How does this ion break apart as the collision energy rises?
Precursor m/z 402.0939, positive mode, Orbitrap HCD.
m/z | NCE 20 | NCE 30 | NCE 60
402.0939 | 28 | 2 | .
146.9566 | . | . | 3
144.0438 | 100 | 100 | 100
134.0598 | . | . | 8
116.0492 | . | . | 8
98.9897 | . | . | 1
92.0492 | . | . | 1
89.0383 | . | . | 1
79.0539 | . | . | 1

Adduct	[M+H]+
Formula	C19H19N3O3S2
Smiles	O=C(c1ccc2cc[nH]c2c1)N1CC2CC1CC2NS(=O)(=O)c1cccs1
